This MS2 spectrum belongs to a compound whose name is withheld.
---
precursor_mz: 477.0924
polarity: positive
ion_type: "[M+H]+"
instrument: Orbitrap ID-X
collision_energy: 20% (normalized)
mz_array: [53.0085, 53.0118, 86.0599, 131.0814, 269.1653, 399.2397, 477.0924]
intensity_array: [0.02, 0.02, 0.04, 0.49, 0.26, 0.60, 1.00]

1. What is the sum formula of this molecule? C25H15ClF2N4O2
2. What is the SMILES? O=C(O)c1ccc(Nc2ncc3c(n2)-c2ccc(Cl)cc2C(c2c(F)cccc2F)=NC3)cc1
